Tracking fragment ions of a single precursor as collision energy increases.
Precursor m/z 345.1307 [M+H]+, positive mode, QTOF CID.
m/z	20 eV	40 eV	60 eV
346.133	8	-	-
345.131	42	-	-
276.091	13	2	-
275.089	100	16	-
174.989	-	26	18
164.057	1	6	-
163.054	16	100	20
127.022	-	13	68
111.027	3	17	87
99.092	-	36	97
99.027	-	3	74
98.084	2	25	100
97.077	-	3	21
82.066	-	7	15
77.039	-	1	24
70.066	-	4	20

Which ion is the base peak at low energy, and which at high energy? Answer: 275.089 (C11H19N2O2S2+) and 98.084 (C5H10N2+), respectively.
{"fragments": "275.089 C11H19N2O2S2+; 174.989 C6H7O2S2+; 111.027 C6H7S+; 99.092 C5H11N2+; 99.027 C5H7S+; 98.084 C5H10N2+; 97.077 C5H9N2+; 82.066 C5H8N+", "formula": "C15H24N2O3S2", "smiles": "Cc1cc(C)c(S(=O)(=O)N2CCCN(C(=O)C(C)C)CC2)s1"}
